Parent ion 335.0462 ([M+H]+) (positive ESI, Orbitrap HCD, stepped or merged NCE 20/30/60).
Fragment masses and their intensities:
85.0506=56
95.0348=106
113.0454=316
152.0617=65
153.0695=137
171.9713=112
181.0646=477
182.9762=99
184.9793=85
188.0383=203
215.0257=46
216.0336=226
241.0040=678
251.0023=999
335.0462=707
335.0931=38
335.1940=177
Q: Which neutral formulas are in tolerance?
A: C15H12Cl2N4O (+0.3 ppm), C14H12ClN4O2P (+0.8 ppm), C10H11FN4O6S (+1.8 ppm); 58 CHNOPSFCl formulas within 5 ppm
Q: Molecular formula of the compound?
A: C15H12Cl2N4O
Q: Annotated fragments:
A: 251.0023 C13H9Cl2O+; 241.0040 C9H7Cl2N4+; 181.0646 C13H9O+
Q: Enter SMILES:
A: Clc1ccc(C2CC(c3ccco3)n3ncnc3N2)cc1Cl
